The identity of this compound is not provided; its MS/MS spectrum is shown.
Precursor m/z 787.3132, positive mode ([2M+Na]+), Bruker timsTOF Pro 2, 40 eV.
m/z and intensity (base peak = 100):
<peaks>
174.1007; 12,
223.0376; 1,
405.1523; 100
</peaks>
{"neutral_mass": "382.1617", "precursor_ion": "C36H42F6N8NaO4+", "fragments": "174.1007 C8H13N3Na+", "formula": "C18H21F3N4O2", "rdbe": "9", "groups": "urea, benzene ring, pyrrolidine, imidazole, trifluoromethyl", "smiles": "Cn1ccnc1C1CCN(C(=O)NCCc2ccccc2OC(F)(F)F)C1"}
